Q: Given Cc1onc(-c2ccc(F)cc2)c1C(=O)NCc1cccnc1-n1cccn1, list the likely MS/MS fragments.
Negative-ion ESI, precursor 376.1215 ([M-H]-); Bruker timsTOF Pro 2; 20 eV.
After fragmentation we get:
82.0303:70
134.0409:37
176.0514:380
187.0513:45
199.0621:323
231.0577:39
376.1224:1000
Ion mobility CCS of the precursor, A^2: 186.9
